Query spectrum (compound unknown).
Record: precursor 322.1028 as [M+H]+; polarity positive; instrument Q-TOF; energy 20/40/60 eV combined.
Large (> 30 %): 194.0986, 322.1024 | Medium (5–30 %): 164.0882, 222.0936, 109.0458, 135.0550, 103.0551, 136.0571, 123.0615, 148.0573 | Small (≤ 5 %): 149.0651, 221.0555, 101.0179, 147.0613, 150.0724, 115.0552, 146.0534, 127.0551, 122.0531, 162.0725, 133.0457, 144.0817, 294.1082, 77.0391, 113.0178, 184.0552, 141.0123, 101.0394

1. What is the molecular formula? C15H16FN3O2S
2. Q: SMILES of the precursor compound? O=C(CN1CCOC(c2ccccc2F)C1)Nc1nccs1
